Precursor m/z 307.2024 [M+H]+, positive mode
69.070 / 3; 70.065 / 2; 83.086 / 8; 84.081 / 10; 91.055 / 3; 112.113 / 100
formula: C17H26N2O3
diagnostic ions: 84.081 = tetrahydropyridinium (piperidine type)
smiles: COc1ccccc1OCCNC(=O)CN1CCCCC1C
instrument: Bruker timsTOF Pro 2
collision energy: 60 eV
ccs: 172.1
